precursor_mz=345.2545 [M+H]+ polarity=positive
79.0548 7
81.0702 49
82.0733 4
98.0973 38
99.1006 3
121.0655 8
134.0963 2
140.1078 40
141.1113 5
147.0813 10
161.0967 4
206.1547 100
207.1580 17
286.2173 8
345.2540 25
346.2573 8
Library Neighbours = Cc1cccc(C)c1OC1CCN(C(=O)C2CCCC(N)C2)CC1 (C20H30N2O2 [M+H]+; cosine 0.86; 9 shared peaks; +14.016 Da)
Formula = C21H32N2O2
Smiles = COc1cccc(CC2CCN(C3CCC(NC(C)=O)CC3)CC2)c1
Instrument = Bruker timsTOF Pro 2
Collision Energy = 40 eV
Ccs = 196.2
